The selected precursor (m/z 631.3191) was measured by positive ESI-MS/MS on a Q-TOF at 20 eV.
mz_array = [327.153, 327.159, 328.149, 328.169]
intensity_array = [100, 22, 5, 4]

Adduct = [2M+Na]+
Formula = C14H20N6O2
